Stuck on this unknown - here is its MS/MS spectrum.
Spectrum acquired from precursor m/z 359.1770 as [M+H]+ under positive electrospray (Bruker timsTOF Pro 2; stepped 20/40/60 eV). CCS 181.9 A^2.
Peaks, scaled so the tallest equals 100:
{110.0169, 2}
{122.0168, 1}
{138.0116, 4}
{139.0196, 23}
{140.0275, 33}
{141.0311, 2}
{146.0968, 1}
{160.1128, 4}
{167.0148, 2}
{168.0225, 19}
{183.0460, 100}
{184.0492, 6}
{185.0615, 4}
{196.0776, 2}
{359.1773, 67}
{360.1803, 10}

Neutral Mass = 358.1693
Precursor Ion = C20H24FN2O3+
Fragments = 185.0615 C9H10FO3+; 183.0460 C9H8FO3+; 140.0275 C7H5FO2+; 139.0196 C7H4FO2+; 138.0116 C7H3FO2+
Formula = C20H23FN2O3
Rdbe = 10
Groups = amide; methoxy; aniline nitrogen; benzene ring; aryl fluoride
Smiles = COc1ccc(F)c(C(=O)NCC2Cc3ccccc3N(C)C2)c1OC
Name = 6-fluoro-2,3-dimethoxy-N-[(1-methyl-1,2,3,4-tetrahydroquinolin-3-yl)methyl]benzamide
